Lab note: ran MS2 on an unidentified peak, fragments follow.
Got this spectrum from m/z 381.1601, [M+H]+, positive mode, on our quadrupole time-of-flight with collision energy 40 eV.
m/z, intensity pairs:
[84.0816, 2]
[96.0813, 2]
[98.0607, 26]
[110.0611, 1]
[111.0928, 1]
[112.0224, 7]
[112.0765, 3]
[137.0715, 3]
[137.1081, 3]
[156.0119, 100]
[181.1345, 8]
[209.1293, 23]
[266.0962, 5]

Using [M+H]+, the arithmetic 381.1601 - 1.0073 gives 380.1528 Da for M.
10 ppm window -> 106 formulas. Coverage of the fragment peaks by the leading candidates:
C10H24N10O2S2 +0.8 ppm, 100%
C15H18F2N8O2 +2.0 ppm, 100%
C17H24N4O4S +2.6 ppm, 100%
Both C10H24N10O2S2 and C17H24N4O4S rationalize the MS/MS pattern to the same extent, and the correct formula is C17H24N4O4S (+2.6 ppm, RDBE 8).
Diagnostic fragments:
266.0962 C12H16N3O2S+, loss of C5H9NO2
209.1293 C11H17N2O2+, loss of C6H8N2O2S
181.1345 C10H17N2O+, loss of C7H8N2O3S
156.0119 C6H6NO2S+, loss of C11H19N3O2
137.1081 C8H13N2+, loss of C9H12N2O4S
112.0224 C5H6NS+, loss of C12H19N3O4
98.0607 C5H8NO+, loss of C12H17N3O3S
Possible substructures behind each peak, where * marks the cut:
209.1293 *C(=O)C1CCCN(C(=O)N2CCCC2)C1
181.1345 *C1CCCN(C(=O)N2CCCC2)C1
156.0119 *C(C)c1ncc(C(=O)O)s1
112.0224 *c1cnc(C(*)C)s1
Note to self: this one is CC(NC(=O)C1CCCN(C(=O)N2CCCC2)C1)c1ncc(C(=O)O)s1, C17H24N4O4S.
